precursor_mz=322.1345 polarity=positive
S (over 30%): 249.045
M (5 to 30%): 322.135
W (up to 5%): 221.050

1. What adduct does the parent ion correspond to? [M+H]+
2. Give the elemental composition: C14H19N5O2S
3. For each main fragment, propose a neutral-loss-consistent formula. 249.045 C10H9N4O2S+
4. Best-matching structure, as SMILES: C(Sc1nncn1-c1ccc(OC)nc1)C(=O)N(C)C(C)C
5. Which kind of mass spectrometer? Bruker timsTOF Pro 2
6. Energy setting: 20 eV
7. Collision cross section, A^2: 177.8
